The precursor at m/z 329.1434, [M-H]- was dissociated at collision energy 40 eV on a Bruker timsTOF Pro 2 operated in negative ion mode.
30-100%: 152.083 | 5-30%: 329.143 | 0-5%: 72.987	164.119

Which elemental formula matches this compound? C17H22N4OS
Predicted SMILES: C(C)(C)(c1ccccc1)c1nnc(NC(=O)N2CCCC2C)s1
Any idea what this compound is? 2-methyl-N-[5-(2-phenylpropan-2-yl)-1,3,4-thiadiazol-2-yl]pyrrolidine-1-carboxamide
